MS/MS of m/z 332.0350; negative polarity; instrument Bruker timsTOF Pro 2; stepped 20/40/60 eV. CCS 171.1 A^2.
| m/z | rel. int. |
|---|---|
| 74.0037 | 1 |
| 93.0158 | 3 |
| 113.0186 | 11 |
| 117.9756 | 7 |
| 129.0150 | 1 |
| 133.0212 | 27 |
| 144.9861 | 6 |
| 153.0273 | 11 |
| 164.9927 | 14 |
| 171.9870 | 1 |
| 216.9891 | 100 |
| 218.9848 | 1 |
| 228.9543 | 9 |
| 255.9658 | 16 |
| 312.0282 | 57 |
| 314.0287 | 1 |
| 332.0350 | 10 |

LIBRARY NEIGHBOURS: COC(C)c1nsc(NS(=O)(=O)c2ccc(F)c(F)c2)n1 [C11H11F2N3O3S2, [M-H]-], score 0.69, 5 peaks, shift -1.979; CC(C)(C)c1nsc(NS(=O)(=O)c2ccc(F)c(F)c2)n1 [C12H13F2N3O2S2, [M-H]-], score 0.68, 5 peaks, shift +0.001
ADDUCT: [M-H]-
FORMULA: C12H13F2N3O2S2
FRAGMENTS: 312.0282 C12H11FN3O2S2-; 255.9658 C8H3FN3O2S2-
NEUTRAL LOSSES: FH (hydrogen fluoride) to 312.0282
SMILES: CC(C)(C)c1nnc(NS(=O)(=O)c2c(F)cccc2F)s1
